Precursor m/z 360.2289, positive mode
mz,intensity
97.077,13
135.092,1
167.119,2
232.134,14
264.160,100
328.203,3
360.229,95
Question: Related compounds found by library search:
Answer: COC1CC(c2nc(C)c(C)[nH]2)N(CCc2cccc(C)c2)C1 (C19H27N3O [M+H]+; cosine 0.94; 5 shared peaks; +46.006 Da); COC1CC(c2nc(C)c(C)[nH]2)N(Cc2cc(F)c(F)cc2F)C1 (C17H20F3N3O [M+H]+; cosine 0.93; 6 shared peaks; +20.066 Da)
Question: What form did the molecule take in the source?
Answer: [M+H]+
Question: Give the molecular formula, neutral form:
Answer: C20H29N3O3
Question: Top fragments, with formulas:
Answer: 264.160 C15H22NO3+; 232.134 C14H18NO2+; 97.077 C5H9N2+
Question: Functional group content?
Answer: methoxy, tertiary amine, benzene ring, pyrrolidine, imidazole
Question: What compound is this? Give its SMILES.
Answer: O(C)C1CC(c2nc(C)c(C)[nH]2)N(CCOc2ccccc2OCC)C1
Question: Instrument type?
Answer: Bruker timsTOF Pro 2
Question: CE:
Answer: 20 eV
Question: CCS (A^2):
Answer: 181.6
